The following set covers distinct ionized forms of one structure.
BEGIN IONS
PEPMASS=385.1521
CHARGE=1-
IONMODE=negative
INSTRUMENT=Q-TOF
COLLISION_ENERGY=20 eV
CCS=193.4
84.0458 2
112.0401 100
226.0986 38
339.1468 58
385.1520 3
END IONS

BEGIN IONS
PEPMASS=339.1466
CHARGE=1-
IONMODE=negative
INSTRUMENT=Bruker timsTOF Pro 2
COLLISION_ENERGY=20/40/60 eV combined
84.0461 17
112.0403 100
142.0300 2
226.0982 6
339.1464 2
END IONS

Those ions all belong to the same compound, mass 340.1539 from 385.1521 as [M+HCOO]-; 340.1539 from 339.1466 as [M-H]-.
- Formula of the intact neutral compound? C18H20N4O3
- What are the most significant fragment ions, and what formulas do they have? from the [M+HCOO]- precursor, 339.1468 C18H19N4O3-, 226.0986 C13H12N3O-, 112.0401 C5H6NO2-
- Translate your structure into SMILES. C(#N)c1cccc(CC(=O)N2CC(N3CC(C(=O)NC)CC3=O)C2)c1
